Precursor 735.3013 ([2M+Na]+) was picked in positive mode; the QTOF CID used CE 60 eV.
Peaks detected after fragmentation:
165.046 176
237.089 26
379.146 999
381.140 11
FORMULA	C20H24N2O2S
SMILES	Cc1cc2c(cc1C)C1(CCO2)CC1C(=O)NC(C)(C)c1nccs1
